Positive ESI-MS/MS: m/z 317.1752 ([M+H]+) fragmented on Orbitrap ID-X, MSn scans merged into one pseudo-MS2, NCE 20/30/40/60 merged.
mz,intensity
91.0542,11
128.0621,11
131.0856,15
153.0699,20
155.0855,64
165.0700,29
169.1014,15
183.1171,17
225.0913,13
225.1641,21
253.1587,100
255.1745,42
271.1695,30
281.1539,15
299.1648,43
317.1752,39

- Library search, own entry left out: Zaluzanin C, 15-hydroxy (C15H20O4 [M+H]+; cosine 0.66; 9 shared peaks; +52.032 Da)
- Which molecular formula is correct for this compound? C19H24O4
- Looking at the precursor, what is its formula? C19H25O4+
- Annotate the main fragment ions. 299.1648 C19H23O3+; 271.1695 C18H23O2+; 255.1745 C18H23O+; 253.1587 C18H21O+; 155.0855 C12H11+
- Neutral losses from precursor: H2O (water) to 299.1648; CH2O2 (formic acid (or H2O + CO)) to 271.1695
- Which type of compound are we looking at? Dicarboxylic acids and derivatives
- What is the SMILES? C=CC1(C)C=C2C(=O)OC(=O)C3=C(CCCC3(C)C)C2(O)CC1
